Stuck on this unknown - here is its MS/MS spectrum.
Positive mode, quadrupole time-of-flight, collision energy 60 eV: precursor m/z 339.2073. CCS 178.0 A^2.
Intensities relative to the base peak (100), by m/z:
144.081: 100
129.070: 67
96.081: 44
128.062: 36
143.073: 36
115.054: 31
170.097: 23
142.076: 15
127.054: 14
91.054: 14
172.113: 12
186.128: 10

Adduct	[M+H]+
Formula	C21H26N2O2
Smiles	Cc1noc(C)c1C(C)(C)C(=O)N1Cc2ccccc2C2(CCC2)C1
